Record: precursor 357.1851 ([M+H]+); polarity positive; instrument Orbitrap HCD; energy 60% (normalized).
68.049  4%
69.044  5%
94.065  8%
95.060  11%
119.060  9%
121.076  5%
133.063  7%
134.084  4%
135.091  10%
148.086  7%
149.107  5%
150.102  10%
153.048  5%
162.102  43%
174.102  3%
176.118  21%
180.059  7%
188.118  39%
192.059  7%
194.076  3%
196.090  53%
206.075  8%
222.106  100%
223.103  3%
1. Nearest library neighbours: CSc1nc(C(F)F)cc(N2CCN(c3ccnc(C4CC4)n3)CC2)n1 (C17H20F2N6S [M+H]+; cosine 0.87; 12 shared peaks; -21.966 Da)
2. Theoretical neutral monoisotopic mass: 356.1783
3. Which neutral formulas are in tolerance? C18H24N6S (-1.4 ppm), C15H22F2N6O2 (+1.7 ppm), C13H27F2N4O3P (-3.0 ppm), C15H25FN6OS (-4.6 ppm); 29 CHNOPSFCl formulas within 5 ppm
4. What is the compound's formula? C18H24N6S
5. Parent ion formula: C18H25N6S+
6. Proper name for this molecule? 4-[4-(2-cyclopropylpyrimidin-4-yl)piperazin-1-yl]-5,6-dimethyl-2-(methylsulfanyl)pyrimidine
7. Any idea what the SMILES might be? Cc1nc(SC)nc(N2CCN(c3ccnc(C4CC4)n3)CC2)c1C
